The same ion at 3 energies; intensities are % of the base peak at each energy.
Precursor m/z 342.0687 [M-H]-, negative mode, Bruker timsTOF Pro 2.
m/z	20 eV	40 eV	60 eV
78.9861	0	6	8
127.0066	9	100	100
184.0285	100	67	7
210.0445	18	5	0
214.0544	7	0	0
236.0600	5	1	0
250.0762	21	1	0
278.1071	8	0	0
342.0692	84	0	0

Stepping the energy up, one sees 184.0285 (C7H7ClN3O-) lose its lead to 127.0066 (C5H4ClN2-).
formula: C14H18ClN3O3S
smiles: c1(Cl)ccc(NC(=O)CN2CCS(=O)(=O)CC2C2CC2)nc1
name: N-(5-chloropyridin-2-yl)-2-(3-cyclopropyl-1,1-dioxo-1lambda6-thiomorpholin-4-yl)acetamide
